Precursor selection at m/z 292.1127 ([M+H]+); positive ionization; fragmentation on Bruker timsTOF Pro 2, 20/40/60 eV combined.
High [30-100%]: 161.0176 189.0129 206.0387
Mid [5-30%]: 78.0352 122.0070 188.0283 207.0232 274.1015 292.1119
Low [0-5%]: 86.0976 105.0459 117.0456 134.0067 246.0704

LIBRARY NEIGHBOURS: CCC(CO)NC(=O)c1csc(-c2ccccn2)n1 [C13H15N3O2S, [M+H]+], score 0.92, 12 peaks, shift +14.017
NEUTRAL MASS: 291.1041
FORMULA: C14H17N3O2S
SMILES: c1cccnc1-c1nc(C(=O)NC(CC)CCO)cs1
